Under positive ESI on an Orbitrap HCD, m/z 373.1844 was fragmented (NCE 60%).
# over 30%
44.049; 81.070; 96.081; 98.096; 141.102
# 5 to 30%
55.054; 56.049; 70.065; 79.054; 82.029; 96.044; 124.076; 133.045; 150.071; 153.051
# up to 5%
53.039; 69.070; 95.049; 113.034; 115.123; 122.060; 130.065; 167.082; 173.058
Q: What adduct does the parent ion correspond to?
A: [M+H]+
Q: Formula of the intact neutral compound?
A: C17H23F3N4O2
Q: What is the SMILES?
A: N1(C(=O)NCCc2ccccc2C(F)(F)F)CCCC(CNC(N)=O)C1
